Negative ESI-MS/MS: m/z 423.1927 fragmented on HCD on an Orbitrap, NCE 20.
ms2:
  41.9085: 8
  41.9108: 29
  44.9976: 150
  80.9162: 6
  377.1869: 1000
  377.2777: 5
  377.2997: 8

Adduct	[M+HCOO]-
Neutral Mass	378.1943
Candidate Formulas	C23H26N2O3 (+0.4 ppm), C20H30ClF3O (+2.0 ppm), C15H30N4O5S (+2.1 ppm), C12H29ClF2N6O3 (-3.4 ppm), C16H23FN8O2 (+4.5 ppm); 30 CHNOPSFCl formulas within 5 ppm
Formula	C23H26N2O3
Precursor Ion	C24H27N2O5-
Smiles	CCOc1ccc(CC(=O)Nc2ccc3c(c2)CCCN3C(=O)C2CC2)cc1
